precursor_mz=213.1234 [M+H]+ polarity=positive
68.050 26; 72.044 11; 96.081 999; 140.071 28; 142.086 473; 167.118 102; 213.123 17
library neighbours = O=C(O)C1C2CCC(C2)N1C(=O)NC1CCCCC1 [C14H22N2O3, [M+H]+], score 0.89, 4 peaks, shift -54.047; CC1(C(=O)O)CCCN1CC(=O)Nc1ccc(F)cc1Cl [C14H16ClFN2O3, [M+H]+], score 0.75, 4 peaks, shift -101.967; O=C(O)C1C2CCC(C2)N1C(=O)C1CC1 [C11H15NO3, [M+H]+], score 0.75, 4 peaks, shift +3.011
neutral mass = 212.1161
formula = C10H16N2O3
fragments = 167.118 C9H15N2O+; 142.086 C7H12NO2+; 96.081 C6H10N+
smiles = CCNC(=O)N1C2CCC(C2)C1C(=O)O
instrument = Orbitrap ID-X
collision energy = NCE 30
